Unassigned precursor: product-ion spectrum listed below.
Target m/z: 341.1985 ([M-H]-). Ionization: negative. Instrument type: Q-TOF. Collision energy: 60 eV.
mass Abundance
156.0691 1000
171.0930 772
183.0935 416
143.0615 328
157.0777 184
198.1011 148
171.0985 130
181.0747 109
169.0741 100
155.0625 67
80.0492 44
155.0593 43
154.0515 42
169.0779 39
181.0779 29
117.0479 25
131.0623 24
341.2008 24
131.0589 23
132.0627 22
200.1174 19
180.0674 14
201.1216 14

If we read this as [M-H]-, the neutral should be 341.1985 + 1.0073 = 342.2058 Da.
32 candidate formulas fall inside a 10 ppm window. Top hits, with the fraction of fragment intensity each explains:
C19H26N4O2 +0.6 ppm, 89%
C11H30N6O4S +2.5 ppm, 76%
C15H22N10 +8.4 ppm, 83%
The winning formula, C19H26N4O2, shows a +0.6 ppm deviation and RDBE 9.
So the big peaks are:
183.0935 C12H11N2-, loss of C7H14N2O2
171.0930 C11H11N2-, loss of C8H14N2O2
157.0777 C10H9N2-, loss of C9H16N2O2
156.0691 C10H8N2-, loss of C9H17N2O2
143.0615 C9H7N2-, loss of C10H18N2O2
Possible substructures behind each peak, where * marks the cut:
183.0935 *CCC(CC*)c1nc2ccccc2[nH]1
Solution: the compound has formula C19H26N4O2 and SMILES COC1CCN(C(=O)N2CCC(c3nc4ccccc4[nH]3)CC2)CC1.
